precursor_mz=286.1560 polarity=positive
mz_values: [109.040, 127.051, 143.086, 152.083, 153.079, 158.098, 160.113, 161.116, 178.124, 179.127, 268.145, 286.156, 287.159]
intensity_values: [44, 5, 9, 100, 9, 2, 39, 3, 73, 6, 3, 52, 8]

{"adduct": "[M+H]+", "formula": "C16H19N3O2", "fragments": "268.145 C16H18N3O+; 178.124 C11H16NO+; 160.113 C11H14N+; 152.083 C7H10N3O+; 143.086 C11H11+; 109.040 C5H5N2O+", "rdbe": "9", "groups": "amide, benzene ring, morpholine, imidazole", "smiles": "Cc1[nH]cnc1C(=O)N1CCOC(C)(c2ccccc2)C1", "name": "2-methyl-4-(5-methyl-1H-imidazole-4-carbonyl)-2-phenylmorpholine", "instrument": "Bruker timsTOF Pro 2", "collision_energy": "20 eV", "ccs": "165.3"}
